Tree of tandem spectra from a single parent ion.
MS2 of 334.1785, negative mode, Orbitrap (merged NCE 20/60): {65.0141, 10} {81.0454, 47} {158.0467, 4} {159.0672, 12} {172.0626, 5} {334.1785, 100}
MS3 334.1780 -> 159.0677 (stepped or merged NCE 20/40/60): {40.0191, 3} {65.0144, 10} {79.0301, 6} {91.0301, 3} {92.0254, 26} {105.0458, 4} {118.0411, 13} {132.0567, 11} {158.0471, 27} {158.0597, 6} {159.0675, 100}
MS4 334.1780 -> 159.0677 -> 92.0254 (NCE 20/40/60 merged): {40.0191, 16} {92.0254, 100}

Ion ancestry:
C18H20N7- -(C10H13N3)-> C8H7N4- -(C4H5N)-> C4H2N3-
ADDUCT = [M-H]-
FORMULA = C18H21N7
SMILES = Cc1nccn1-c1cc(NCc2ccnc(N3CCCC3)c2)ncn1
